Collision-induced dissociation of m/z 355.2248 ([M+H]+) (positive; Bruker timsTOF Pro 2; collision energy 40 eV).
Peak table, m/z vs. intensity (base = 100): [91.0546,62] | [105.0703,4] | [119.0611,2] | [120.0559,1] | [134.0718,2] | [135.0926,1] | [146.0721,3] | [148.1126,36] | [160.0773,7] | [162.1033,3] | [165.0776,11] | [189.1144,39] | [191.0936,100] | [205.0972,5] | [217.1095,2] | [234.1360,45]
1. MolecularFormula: C19H26N6O
2. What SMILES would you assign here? CN(CCN1CCN(c2cncc(C(N)=O)n2)CC1)Cc1ccccc1
